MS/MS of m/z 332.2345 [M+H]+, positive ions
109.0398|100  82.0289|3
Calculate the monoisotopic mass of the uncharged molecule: 331.2260
Best-fit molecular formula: C19H29N3O2
Count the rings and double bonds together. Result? 7
Deduced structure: Cc1c(C(=O)N2CCC(C3CCCO3)CC2)cnn1C1CCCC1
Instrument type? Bruker timsTOF Pro 2
CE: 60 eV
